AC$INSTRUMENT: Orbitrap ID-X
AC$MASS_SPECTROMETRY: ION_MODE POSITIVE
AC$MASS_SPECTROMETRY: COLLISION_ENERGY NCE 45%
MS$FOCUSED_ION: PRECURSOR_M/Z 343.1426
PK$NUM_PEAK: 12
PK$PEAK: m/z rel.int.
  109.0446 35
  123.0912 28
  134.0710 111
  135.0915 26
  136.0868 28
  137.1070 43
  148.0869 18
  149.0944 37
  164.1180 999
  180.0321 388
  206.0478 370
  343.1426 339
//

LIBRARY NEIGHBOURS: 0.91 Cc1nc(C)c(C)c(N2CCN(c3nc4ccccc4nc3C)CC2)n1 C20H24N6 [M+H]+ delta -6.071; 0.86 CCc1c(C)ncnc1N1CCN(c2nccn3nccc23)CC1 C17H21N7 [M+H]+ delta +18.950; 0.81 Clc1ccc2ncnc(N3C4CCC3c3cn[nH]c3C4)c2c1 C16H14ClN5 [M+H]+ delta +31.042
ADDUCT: [M+H]+
NEUTRAL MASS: 342.1360
CANDIDATE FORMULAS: C16H29Cl2FS (+0.6 ppm), C17H19ClN6 (-1.9 ppm), C15H28Cl2O4 (-3.3 ppm), C14H19FN4O5 (+4.0 ppm); 31 CHNOPSFCl formulas within 5 ppm
FORMULA: C17H19ClN6
SMILES: CCc1c(C)ncnc1N1CCN(c2ncc(C#N)cc2Cl)CC1
